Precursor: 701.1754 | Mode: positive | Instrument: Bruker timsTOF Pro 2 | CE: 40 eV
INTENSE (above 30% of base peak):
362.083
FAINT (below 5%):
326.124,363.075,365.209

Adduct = [2M+Na]+
Neutral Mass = 339.0929
Formula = C19H17NO3S
Fragments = 362.083 C19H17NNaO3S+
